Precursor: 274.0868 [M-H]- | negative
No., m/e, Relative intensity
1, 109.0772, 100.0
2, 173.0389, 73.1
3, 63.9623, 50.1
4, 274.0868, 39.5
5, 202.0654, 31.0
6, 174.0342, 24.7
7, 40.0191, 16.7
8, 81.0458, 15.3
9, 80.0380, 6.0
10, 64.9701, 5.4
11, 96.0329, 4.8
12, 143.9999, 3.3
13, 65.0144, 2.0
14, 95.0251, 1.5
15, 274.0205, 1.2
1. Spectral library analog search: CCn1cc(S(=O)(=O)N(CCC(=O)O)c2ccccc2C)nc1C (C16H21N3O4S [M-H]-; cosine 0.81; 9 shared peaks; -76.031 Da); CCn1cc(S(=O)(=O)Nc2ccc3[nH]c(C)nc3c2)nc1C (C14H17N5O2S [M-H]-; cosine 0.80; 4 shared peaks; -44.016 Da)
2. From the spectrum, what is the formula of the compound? C10H17N3O4S
3. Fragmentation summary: 173.0389 C6H9N2O2S-, 109.0772 C6H9N2-, 63.9623 O2S-
4. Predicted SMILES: CCn1cc(S(=O)(=O)N(C)C(C)C(=O)O)nc1C
5. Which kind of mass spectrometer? Orbitrap ID-X, MSn scans merged into one pseudo-MS2
6. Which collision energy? stepped or merged NCE 20/30/40/45/60
